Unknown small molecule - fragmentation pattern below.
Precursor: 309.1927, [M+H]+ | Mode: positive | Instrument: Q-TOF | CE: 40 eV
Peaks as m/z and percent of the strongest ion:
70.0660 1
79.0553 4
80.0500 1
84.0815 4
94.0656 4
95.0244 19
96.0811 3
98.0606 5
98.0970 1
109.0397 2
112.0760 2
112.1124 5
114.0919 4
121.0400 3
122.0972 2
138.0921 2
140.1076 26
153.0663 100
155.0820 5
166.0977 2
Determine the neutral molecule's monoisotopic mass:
308.1848
Deduce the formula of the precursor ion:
C15H25N4O3+
Write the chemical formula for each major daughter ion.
153.0663 C7H9N2O2+, 140.1076 C8H14NO+, 112.1124 C7H14N+, 98.0606 C5H8NO+, 95.0244 C4H3N2O+
Which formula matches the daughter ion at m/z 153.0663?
C7H9N2O2+
Which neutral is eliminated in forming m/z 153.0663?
C8H16N2O
What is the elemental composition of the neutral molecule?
C15H24N4O3
What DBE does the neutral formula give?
6
Detected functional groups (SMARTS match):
amide, methoxy, tertiary amine, morpholine, pyrazole
Enter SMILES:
COCCn1ccc(C(=O)NCC2CN(C3CC3)CCO2)n1
